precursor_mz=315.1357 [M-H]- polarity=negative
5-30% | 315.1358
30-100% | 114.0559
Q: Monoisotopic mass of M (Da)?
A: 316.1423
Q: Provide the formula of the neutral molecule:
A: C17H20N2O4
Q: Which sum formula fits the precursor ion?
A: C17H19N2O4-
Q: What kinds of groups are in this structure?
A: carboxylic acid; amide; lactam; benzene ring; pyrrolidine
Q: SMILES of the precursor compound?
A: O=C(O)C1CCN(C(=O)Cc2ccc(N3CCCC3=O)cc2)C1
Q: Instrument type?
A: Bruker timsTOF Pro 2
Q: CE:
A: stepped 20/40/60 eV
Q: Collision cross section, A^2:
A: 185.5
